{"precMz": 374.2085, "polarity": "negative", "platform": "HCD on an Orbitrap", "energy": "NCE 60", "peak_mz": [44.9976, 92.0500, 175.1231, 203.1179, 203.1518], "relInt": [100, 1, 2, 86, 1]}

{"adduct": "[M+HCOO]-", "neutral_mass": "329.2103", "candidate_formulas": "C19H27N3O2 (-0.1 ppm), C14H30F3N3S (-2.9 ppm), C14H27F4N3O (+3.9 ppm); 11 CHNOPSFCl formulas within 5 ppm", "formula": "C19H27N3O2", "groups": "amide; urea; benzene ring; piperidine", "smiles": "O=C(c1cccc(NC(=O)NC2CCCCC2)c1)N1CCCCC1"}
